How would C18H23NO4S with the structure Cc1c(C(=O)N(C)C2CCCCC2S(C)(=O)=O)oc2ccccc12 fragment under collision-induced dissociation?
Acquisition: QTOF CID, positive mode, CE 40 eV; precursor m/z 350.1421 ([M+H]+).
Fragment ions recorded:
103.0543 66 C8H7+
159.0446 999 C10H7O2+
190.0869 21 C11H12NO2+
Collision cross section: 177.9
